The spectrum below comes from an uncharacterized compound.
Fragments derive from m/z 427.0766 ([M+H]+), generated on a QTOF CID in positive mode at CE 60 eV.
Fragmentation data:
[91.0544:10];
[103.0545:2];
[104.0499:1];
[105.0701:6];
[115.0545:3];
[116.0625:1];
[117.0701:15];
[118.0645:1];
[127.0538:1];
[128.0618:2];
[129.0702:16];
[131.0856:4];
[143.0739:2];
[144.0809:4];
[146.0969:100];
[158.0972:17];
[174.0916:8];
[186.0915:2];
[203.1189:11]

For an [M+H]+ ion, the uncharged species has mass 427.0766 - 1.0073 = 426.0693 Da.
Allowing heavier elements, C20H19BrN4O2 fits at +0.4 ppm (RDBE 13).
How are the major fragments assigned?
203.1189 C12H15N2O+, loss of C8H5BrN2O
158.0972 C11H12N+, loss of C9H8BrN3O2
146.0969 C10H12N+, loss of C10H8BrN3O2
129.0702 C10H9+, loss of C10H11BrN4O2
117.0701 C9H9+, loss of C11H11BrN4O2
Parts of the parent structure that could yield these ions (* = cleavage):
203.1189 *CN1CCC(C(N)=O)(c2ccccc2)C1
158.0972 *CN1CCC(*)(c2ccccc2)C1
146.0969 *N1CCC(*)(c2ccccc2)C1
Solution: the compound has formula C20H19BrN4O2 and SMILES NC(=O)C1(c2ccccc2)CCN(Cc2nc(-c3cccc(Br)c3)no2)C1.
